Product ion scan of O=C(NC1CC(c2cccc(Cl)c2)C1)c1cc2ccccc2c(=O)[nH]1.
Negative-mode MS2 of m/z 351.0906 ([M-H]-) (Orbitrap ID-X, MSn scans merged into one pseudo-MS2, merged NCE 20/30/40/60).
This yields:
M/Z	int	annotation
41.998	88	CNO-
116.050	222	C8H6N-
144.045	999	C9H6NO-
213.066	173	C12H9N2O2-
351.090	199	C20H16ClN2O2-
